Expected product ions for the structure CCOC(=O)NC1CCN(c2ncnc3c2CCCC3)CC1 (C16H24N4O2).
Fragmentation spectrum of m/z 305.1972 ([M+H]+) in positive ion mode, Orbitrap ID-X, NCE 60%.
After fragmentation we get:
strong (above 30% of base peak): 162.102 / 233.176 / 259.155. medium (5-30%): 216.150.
